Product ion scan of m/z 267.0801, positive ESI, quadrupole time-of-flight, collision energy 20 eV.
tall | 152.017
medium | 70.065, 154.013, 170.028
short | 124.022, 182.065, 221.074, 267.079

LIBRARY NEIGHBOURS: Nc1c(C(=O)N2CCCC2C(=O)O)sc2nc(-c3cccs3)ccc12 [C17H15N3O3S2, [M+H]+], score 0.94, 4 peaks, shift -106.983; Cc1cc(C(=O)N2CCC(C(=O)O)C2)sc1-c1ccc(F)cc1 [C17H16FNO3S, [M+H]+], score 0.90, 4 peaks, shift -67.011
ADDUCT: [M+H]+
FORMULA: C12H14N2O3S
SMILES: O=C(O)CN(C(=O)c1csc(C2CC2)n1)C1CC1
